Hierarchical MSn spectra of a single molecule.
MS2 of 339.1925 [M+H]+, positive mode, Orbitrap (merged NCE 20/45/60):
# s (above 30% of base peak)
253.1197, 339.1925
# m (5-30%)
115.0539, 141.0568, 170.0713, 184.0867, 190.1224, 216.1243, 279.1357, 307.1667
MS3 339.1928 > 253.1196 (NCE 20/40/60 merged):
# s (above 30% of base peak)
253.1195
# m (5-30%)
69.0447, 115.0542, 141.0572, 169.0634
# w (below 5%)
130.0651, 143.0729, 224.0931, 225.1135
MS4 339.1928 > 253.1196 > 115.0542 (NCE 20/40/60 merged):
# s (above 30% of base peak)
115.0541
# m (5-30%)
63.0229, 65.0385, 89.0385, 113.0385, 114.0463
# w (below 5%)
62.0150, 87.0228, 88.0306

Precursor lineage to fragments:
C18H23N6O+ -(C5H10O)-> C13H13N6+
FORMULA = C18H22N6O
SMILES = COC1CCN(c2nnc(-c3cc(-c4ccccc4)n[nH]3)n2C)CC1
NAME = 4-methoxy-1-[4-methyl-5-(3-phenyl-1H-pyrazol-5-yl)-4H-1,2,4-triazol-3-yl]piperidine
